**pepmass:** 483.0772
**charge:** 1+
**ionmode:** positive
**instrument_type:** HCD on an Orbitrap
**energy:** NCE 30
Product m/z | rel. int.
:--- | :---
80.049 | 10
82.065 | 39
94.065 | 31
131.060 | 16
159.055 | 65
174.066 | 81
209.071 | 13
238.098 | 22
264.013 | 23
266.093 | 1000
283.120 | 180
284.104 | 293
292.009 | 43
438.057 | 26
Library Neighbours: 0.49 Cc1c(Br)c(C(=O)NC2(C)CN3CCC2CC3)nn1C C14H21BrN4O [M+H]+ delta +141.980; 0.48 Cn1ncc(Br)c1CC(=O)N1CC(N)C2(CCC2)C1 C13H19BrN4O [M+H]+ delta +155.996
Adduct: [M+H]+
Formula: C21H19BrN6O3
Fragments: 292.009 C12H11BrN3O+; 283.120 C15H15N4O2+; 266.093 C15H12N3O2+; 174.066 C9H8N3O+; 159.055 C9H7N2O+; 94.065 C6H8N+; 82.065 C5H8N+
Rdbe: 15
Class: Amino acids, peptides, and analogues
Smiles: NC(=O)c1nn(CC(=O)N2C(C(=O)Nc3cccc(Br)n3)CC3CC32)c2ccccc12
Name: Complement factor D-IN-1
